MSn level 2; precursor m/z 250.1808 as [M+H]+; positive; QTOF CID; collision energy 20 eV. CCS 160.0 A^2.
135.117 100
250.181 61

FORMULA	C15H23NO2
PRECURSOR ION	C15H24NO2+
FRAGMENTS	135.117 C10H15+
SMILES	O=C(NC12CC3CC(CC(C3)C1)C2)C1CCCO1
